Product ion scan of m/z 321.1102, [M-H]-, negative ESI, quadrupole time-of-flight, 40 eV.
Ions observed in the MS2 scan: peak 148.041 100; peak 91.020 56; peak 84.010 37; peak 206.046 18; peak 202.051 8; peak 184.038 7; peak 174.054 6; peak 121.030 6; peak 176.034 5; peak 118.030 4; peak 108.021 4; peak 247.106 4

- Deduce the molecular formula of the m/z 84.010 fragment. C3H2NO2-
- What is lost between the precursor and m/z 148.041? C7H11NO4
- Write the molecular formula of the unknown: C15H18N2O6
- How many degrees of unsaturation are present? 8
- Connectivity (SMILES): CN(CC(=O)O)C1CN(C(=O)c2cccc3c2OCO3)CC1O
